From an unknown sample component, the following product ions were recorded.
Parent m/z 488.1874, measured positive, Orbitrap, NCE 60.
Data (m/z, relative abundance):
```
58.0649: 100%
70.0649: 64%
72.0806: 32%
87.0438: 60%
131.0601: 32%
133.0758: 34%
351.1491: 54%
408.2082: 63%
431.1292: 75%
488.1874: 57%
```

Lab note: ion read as [M+H]+, so M = 488.1874 - 1.0073 = 487.1801 Da.
Exam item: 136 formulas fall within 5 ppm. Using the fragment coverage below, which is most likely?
C22H26FN7O3S -0.1 ppm, 85%
C15H34N7O5PS2 +0.2 ppm, 94%
C23H34ClNO6S +1.2 ppm, 87%
C25H25N7O2S +2.2 ppm, 100%
Taking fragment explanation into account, C25H25N7O2S ranks highest (+2.2 ppm; RDBE 17).
Peak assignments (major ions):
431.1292 C22H19N6O2S+, loss of C3H7N
408.2082 C25H24N6+, loss of H2NO2S
72.0806 C4H10N+, loss of C21H16N6O2S
70.0649 C4H8N+, loss of C21H18N6O2S
58.0649 C3H8N+, loss of C22H18N6O2S
Proposed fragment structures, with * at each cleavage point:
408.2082 *c1ccc(-c2nc3ccc(-c4nc5ccc(N6CCN(C)CC6)cc5[nH]4)cc3[nH]2)cc1
Our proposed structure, CN1CCN(c2ccc3nc(-c4ccc5nc(-c6ccc(S(N)(=O)=O)cc6)[nH]c5c4)[nH]c3c2)CC1, matches the formula C25H25N7O2S.
